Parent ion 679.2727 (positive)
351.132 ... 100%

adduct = [2M+Na]+
formula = C18H20N2O4
precursor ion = C36H40N4NaO8+
fragments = 351.132 C18H20N2NaO4+
instrument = Bruker timsTOF Pro 2
collision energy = 20/40/60 eV combined
ccs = 246.1
